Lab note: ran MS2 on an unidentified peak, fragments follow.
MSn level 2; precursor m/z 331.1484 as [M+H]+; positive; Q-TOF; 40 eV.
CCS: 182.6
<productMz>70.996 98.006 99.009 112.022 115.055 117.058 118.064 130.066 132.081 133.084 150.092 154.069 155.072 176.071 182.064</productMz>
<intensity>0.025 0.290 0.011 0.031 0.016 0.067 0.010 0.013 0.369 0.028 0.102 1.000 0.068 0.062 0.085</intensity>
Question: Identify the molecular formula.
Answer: C18H22N2O2S
Question: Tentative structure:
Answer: CC(C)(C)c1nc(CC(=O)N2CC(CO)c3ccccc32)cs1
Question: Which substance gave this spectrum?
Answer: 2-(2-tert-butyl-1,3-thiazol-4-yl)-1-[3-(hydroxymethyl)-2,3-dihydro-1H-indol-1-yl]ethan-1-one
